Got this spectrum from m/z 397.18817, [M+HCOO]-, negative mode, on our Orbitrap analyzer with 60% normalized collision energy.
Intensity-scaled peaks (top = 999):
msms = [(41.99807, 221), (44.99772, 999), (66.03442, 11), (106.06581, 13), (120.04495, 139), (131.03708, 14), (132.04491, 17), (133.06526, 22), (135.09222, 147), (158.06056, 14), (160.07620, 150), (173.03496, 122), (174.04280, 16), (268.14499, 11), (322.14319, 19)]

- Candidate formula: C20H24N4O2
- Canonical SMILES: Cn1nc2c(c1CNC(=O)c1cccc(C(=O)NC3CC3)c1)CCCC2
